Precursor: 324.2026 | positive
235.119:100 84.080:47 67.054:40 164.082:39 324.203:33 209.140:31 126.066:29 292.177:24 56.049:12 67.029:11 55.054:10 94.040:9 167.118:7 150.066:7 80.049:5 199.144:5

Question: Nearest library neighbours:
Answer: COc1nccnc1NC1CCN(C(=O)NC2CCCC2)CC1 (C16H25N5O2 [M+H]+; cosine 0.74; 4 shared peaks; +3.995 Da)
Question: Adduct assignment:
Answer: [M+H]+
Question: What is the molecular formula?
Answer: C15H25N5O3
Question: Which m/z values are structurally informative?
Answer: 84.080 = tetrahydropyridinium (piperidine type)
Question: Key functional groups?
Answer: methoxy; urea; piperidine
Question: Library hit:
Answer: N-(3-METHOXYPROPYL)-4-[(3-METHOXYPYRAZIN-2-YL)AMINO]PIPERIDINE-1-CARBOXAMIDE
Question: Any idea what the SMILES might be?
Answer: COCCCNC(=O)N1CCC(Nc2nccnc2OC)CC1
Question: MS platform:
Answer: Orbitrap ID-X, MSn scans merged into one pseudo-MS2
Question: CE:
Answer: NCE 20/30/40/60 merged
